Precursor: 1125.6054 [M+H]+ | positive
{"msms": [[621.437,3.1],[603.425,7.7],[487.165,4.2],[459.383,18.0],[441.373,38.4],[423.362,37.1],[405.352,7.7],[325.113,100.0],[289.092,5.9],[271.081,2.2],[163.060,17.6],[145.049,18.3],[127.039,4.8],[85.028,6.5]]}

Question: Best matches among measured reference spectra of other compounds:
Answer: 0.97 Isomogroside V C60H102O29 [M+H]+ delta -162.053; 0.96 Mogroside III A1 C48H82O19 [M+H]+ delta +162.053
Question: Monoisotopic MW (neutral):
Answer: 1124.5979
Question: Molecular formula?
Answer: C54H92O24
Question: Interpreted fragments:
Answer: 603.425 C36H59O7+; 163.060 C6H11O5+; 145.049 C6H9O4+; 127.039 C6H7O3+; 85.028 C4H5O2+
Question: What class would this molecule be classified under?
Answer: Lipids and lipid-like molecules / Steroids and steroid derivatives
Question: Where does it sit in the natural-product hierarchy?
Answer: Terpenoids / Triterpenoids / Cucurbitane triterpenoids
Question: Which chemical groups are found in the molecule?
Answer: alcohol, glycoside, steroid-type tetracycle
Question: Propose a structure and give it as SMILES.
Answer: CC(CCC(OC1OC(COC2OC(CO)C(O)C(O)C2O)C(O)C(O)C1OC1OC(CO)C(O)C(O)C1O)C(C)(C)O)C1CCC2(C)C3CC=C4C(CCC(OC5OC(CO)C(O)C(O)C5O)C4(C)C)C3(C)C(O)CC12C
Question: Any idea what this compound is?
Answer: Siamenoside I
Question: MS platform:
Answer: Orbitrap ID-X
Question: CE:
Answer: NCE 15
